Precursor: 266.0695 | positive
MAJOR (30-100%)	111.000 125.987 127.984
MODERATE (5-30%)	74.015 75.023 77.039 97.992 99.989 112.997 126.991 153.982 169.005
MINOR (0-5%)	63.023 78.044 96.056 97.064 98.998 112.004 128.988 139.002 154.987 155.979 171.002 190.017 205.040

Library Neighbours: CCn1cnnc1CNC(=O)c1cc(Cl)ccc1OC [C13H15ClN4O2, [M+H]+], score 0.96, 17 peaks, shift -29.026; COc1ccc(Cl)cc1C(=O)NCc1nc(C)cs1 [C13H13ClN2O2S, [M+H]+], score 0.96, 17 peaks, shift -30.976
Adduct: [M+H]+
Formula: C12H12ClN3O2
Fragments: 111.000 C6H4Cl+, 97.992 C5H3Cl+, 75.023 C6H3+
Smiles: COc1ccc(Cl)cc1C(=O)Nc1ccn(C)n1
Name: 5-chloro-2-methoxy-N-(1-methyl-1H-pyrazol-3-yl)benzamide
Instrument: Bruker timsTOF Pro 2
Collision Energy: 60 eV
Ccs: 156.3
